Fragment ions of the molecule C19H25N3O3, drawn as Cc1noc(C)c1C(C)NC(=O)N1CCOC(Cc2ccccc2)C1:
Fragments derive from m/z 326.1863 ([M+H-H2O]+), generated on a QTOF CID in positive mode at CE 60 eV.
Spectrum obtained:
+++ (> 30 %): 121.0654
++ (5–30 %): 77.0389 78.0463 91.0542
+ (≤ 5 %): 96.0560 106.0416
Collision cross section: 183.8
